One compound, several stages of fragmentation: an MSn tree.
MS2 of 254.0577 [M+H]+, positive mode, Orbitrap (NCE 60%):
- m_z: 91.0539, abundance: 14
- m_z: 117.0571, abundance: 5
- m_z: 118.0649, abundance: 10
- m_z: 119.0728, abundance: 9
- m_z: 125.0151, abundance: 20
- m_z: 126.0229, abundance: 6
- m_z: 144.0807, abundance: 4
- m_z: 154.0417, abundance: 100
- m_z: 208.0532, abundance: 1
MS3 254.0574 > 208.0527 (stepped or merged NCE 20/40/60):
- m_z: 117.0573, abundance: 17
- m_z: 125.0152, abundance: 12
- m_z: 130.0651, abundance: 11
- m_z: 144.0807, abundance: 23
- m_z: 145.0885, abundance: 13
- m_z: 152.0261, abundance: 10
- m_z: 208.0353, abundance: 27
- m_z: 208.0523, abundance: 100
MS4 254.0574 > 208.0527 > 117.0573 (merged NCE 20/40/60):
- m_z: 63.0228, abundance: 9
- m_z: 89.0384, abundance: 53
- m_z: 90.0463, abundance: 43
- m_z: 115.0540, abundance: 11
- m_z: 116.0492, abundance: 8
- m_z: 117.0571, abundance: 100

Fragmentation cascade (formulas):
C12H13ClNO3+ -(CH2O2)-> C11H11ClNO+ -(C3H4ClO)-> C8H7N+
What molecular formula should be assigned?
C12H12ClNO3
Give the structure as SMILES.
Cc1ccc(Cl)cc1N1CC(C(=O)O)CC1=O
What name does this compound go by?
1-(5-chloro-2-methylphenyl)-5-oxopyrrolidine-3-carboxylic acid
